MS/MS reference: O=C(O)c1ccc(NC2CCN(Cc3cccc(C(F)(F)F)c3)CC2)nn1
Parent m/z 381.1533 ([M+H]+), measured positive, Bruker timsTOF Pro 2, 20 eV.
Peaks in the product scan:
strong (>30%): 242.116 [C13H15F3N+] 381.154 [C18H20F3N4O2+]
medium (5-30%): 240.100 [C13H13F3N+] 337.165 [C17H20F3N4+]
weak (<5%): 159.042 [C8H6F3+]
